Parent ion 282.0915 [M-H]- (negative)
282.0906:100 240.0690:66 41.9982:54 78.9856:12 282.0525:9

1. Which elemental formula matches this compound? C12H17N3O3S
2. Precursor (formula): C12H16N3O3S-
3. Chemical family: Lipids and lipid-like molecules > Prenol lipids > Monoterpenoids
4. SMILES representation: CC(C)c1ccc(C(=O)N=C(N)N)cc1S(C)(=O)=O
5. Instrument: Orbitrap ID-X, MSn scans merged into one pseudo-MS2
6. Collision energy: merged NCE 20/30/40/60
